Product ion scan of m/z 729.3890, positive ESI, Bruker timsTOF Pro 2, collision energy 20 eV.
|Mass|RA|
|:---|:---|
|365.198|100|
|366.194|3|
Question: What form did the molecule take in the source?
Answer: [2M+H]+
Question: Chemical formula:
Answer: C21H24N4O2
Question: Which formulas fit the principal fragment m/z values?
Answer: 365.198 C21H25N4O2+
Question: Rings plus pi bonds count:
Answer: 12
